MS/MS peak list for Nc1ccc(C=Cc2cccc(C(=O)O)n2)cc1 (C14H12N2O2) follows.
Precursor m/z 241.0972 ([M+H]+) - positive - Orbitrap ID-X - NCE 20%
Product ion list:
Major: 195.0920	241.0976
Moderate: 168.0811	223.0871
Minor: 169.0765	213.1028
